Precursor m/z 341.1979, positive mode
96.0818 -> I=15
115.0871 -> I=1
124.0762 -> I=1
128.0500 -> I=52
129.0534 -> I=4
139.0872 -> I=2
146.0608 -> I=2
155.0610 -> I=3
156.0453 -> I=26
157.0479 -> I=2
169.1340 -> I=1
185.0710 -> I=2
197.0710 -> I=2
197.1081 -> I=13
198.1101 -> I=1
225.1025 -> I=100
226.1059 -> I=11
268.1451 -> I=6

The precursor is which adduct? [M+H]+. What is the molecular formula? C19H24N4O2. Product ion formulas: 225.1025 C14H13N2O+, 197.1081 C13H13N2+, 156.0453 C10H6NO+, 128.0500 C9H6N+, 96.0818 C6H10N+. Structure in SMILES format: CN(C)C(=O)CN1CCC(NC(=O)c2nccc3ccccc23)CC1. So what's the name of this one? N-{1-[(dimethylcarbamoyl)methyl]piperidin-4-yl}isoquinoline-1-carboxamide. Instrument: Bruker timsTOF Pro 2. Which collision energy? 40 eV. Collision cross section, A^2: 187.0.
